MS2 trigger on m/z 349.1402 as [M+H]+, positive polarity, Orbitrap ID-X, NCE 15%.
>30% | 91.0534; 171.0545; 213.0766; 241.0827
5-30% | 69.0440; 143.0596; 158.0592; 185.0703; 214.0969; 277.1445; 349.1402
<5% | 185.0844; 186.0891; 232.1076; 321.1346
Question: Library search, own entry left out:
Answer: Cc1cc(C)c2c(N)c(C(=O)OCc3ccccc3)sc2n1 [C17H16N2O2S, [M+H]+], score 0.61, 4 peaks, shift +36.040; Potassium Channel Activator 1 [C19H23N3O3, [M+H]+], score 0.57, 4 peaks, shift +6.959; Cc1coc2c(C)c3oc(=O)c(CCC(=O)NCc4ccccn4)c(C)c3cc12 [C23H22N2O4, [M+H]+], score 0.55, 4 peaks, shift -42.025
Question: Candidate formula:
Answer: C18H16N6O2
Question: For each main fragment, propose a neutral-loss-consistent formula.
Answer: 241.0827 C11H9N6O+; 185.0703 C11H9N2O+; 171.0545 C10H7N2O+; 158.0592 C10H8NO+; 143.0596 C9H7N2+; 91.0534 C7H7+
Question: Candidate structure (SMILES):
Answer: CC1=C(C(=O)OCc2ccccc2)C(c2ccccn2)n2nnnc2N1
